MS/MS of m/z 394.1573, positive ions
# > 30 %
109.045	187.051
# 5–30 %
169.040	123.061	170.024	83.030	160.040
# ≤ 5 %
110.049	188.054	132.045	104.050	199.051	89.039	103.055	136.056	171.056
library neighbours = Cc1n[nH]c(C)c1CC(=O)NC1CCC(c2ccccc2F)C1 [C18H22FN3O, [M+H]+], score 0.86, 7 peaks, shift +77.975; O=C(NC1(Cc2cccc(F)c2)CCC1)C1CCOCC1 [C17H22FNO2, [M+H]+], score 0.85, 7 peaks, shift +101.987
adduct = [M+H]+
candidate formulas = C17H24ClN7S (-0.6 ppm), C23H24NO3P (+1.6 ppm), C22H20FN3O3 (+2.9 ppm), C15H25F2N5OS2 (+8.0 ppm); 118 CHNOPSFCl formulas within 10 ppm
formula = C22H20FN3O3
fragments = 187.051 C10H7N2O2+, 169.040 C10H5N2O+, 132.045 C8H6NO+, 109.045 C7H6F+
smiles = CC(C)C(NC(=O)Cn1cnc2c(oc3ccccc32)c1=O)c1ccc(F)cc1
instrument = Bruker timsTOF Pro 2
collision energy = 60 eV
ccs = 196.9
